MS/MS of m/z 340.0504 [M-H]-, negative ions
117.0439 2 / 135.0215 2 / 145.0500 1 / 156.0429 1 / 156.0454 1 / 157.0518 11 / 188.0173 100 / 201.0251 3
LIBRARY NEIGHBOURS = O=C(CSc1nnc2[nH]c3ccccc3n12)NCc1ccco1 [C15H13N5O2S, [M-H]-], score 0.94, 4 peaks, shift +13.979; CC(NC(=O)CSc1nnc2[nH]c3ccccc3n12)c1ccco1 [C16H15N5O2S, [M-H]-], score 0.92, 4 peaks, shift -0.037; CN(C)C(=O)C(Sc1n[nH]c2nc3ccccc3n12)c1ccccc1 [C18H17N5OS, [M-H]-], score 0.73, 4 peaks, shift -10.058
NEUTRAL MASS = 341.0583
FORMULA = C15H11N5O3S
FRAGMENTS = 157.0518 C8H5N4-
RDBE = 13
SMILES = O=C(CSc1n[nH]c2nc3ccccc3n12)NC(=O)c1ccco1
INSTRUMENT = Bruker timsTOF Pro 2
COLLISION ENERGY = 40 eV
CCS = 175.6
